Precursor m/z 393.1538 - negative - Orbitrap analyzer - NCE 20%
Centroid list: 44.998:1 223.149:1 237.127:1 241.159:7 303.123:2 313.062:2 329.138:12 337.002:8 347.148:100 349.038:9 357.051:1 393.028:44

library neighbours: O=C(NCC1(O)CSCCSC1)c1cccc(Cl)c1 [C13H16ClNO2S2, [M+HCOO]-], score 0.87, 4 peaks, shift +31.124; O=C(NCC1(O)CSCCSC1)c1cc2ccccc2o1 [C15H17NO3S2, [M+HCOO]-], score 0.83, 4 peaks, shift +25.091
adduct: [M+HCOO]-
formula: C19H24O6
fragments: 347.148 C19H23O6-, 329.138 C19H21O5-, 241.159 C17H21O-
